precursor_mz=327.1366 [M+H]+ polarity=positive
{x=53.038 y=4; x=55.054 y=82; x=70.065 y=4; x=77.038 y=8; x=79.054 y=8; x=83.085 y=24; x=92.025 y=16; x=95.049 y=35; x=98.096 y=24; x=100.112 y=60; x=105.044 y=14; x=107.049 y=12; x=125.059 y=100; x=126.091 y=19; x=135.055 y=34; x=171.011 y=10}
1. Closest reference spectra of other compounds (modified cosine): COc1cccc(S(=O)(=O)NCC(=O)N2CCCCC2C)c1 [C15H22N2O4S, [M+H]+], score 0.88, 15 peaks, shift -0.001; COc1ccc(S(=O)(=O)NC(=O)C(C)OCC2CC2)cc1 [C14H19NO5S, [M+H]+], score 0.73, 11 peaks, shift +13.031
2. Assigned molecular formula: C15H22N2O4S
3. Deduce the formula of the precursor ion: C15H23N2O4S+
4. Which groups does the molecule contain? amide, methoxy, sulfonamide, benzene ring
5. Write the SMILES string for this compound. COc1cccc(S(=O)(=O)NCC(=O)N2CCCCCC2)c1
6. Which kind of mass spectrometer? Orbitrap ID-X
7. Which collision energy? 60% (normalized)
